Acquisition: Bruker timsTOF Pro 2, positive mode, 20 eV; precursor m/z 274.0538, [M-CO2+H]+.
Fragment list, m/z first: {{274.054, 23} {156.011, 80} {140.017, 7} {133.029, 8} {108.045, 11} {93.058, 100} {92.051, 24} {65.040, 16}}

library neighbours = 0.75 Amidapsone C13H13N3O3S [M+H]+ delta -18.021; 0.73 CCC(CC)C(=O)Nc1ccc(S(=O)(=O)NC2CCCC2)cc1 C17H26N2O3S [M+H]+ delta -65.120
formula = C15H11NO5S
precursor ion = C14H12NO3S+
rdbe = 11
groups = carboxylic acid; aniline nitrogen; sulfonamide; benzene ring; furan
smiles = O=C(O)c1ccc(NS(=O)(=O)c2cc3ccccc3o2)cc1
name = 4-(1-benzofuran-2-sulfonamido)benzoic acid
